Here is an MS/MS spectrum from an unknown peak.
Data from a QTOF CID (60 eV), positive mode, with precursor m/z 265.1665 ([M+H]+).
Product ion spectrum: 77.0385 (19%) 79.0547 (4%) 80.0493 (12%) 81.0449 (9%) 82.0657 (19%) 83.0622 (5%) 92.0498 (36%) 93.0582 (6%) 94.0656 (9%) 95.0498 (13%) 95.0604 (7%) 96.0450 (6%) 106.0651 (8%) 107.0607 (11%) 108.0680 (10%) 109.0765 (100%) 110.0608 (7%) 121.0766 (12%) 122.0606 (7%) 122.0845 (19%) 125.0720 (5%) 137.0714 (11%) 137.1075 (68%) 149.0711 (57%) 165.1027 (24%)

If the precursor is [M+H]+, then M = 265.1665 - 1.0073 = 264.1592 Da.
Entry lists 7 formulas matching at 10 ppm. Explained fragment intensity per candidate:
C10H21FN4O3 -2.1 ppm, 6%
C13H20N4O2 +2.3 ppm, 99%
C11H25N2O3P -4.0 ppm, 5%
C8H21ClN8 +5.5 ppm, 24%
C12H24O6 +7.3 ppm, 0%
Anyone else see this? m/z 125.0720 fits C6H9N2O+ from C13H20N4O2 but nothing from C8H21ClN8.
best_formula=C13H20N4O2 ppm_error=+2.3 rdbe=6
Identify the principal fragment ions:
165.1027 C9H13N2O+, loss of C4H8N2O
149.0711 C8H9N2O+, loss of C5H12N2O
137.1075 C8H13N2+, loss of C5H8N2O2
137.0714 C7H9N2O+, loss of C6H12N2O
122.0845 C7H10N2+, loss of C6H11N2O2
121.0766 C7H9N2+, loss of C6H12N2O2
109.0765 C6H9N2+, loss of C7H12N2O2
108.0680 C6H8N2+, loss of C7H13N2O2
107.0607 C6H7N2+, loss of C7H14N2O2
Q: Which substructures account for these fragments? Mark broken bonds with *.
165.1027 *Cc1c(CC)c(CC)n[nH]c1=O
149.0711 *c1c(CC)c(CC)n[nH]c1=O
Final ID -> C=CCNC(=O)NCc1c(CC)c(CC)n[nH]c1=O | C13H20N4O2
